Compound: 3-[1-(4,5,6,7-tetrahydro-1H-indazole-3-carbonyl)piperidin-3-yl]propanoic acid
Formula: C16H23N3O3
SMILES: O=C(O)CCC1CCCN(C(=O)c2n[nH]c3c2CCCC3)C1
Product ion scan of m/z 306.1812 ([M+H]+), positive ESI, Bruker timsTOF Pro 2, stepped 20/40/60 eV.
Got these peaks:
masses <- c(96.081, 140.107, 149.072, 158.118, 246.027, 288.171, 306.182)
heights <- c(2, 2, 100, 5, 2, 3, 34)
annotation <- c("C6H10N+", "C8H14NO+", "C8H9N2O+", "C8H16NO2+", NA, "C16H22N3O2+", "C16H24N3O3+")
